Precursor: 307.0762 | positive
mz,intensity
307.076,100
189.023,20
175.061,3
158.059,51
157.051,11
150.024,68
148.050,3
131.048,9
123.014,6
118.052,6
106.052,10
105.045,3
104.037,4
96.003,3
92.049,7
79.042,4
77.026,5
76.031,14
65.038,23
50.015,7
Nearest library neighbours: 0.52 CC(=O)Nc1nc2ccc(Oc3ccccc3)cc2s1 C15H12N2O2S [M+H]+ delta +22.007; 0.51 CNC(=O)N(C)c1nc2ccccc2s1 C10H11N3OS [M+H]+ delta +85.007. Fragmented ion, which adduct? [M+H]+. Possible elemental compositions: C15H10N6S (+0.5 ppm), C7H20ClN4O3PS (+2.3 ppm), C13H12FN4O2P (+2.4 ppm); 37 CHNOPSFCl formulas within 5 ppm. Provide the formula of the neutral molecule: C15H10N6S. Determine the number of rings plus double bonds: 14. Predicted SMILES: Cc1c(-c2ccnc3ncnn23)sc2nc3ccccc3n12. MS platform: Orbitrap ID-X, MSn scans merged into one pseudo-MS2. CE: NCE 20/40/60 merged.
